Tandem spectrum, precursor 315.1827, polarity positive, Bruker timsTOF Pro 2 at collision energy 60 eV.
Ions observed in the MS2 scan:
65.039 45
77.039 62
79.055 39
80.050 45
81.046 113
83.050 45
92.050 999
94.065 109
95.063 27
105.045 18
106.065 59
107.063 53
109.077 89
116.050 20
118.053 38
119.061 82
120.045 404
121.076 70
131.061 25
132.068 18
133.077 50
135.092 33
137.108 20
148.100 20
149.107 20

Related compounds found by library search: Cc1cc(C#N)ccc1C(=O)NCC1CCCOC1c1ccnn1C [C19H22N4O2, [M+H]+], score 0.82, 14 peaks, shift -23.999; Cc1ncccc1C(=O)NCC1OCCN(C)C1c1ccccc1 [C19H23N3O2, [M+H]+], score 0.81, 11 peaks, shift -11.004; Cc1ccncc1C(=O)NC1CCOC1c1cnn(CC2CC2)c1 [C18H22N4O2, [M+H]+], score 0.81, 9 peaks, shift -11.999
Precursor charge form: [M+H]+
Which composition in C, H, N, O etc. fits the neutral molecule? C17H22N4O2
Which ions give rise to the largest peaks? 120.045 C7H6NO+; 109.077 C6H9N2+; 94.065 C6H8N+; 92.050 C6H6N+; 81.046 C4H5N2+
Best-matching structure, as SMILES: CCn1cc(C2OCCC2CNC(=O)c2cccnc2C)cn1
